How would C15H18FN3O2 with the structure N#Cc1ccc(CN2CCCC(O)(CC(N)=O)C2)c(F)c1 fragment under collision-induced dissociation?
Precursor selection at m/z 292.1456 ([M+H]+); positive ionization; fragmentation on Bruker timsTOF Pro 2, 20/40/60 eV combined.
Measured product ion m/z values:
abundant: 134.041 [C8H5FN+] / 229.114 [C14H14FN2+] / 274.135 [C15H17FN3O+] / 292.146 [C15H19FN3O2+]
less abundant: 107.029 [C7H4F+] / 163.067 [C9H8FN2+] / 275.120 [C15H16FN2O2+]
low abundance: 96.081 [C6H10N+] / 108.025 / 231.127 / 257.109 [C15H14FN2O+]
CCS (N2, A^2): 167.4
